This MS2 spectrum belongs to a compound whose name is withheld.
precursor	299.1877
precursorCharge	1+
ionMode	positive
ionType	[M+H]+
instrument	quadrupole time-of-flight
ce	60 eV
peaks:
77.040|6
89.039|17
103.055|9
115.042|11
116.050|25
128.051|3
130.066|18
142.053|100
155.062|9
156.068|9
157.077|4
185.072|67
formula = C17H22N4O
rdbe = 9
smiles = Cc1cc(C(=O)N2CCC(N)CC2C)nn1-c1ccccc1
name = 2-methyl-1-(5-methyl-1-phenyl-1H-pyrazole-3-carbonyl)piperidin-4-amine
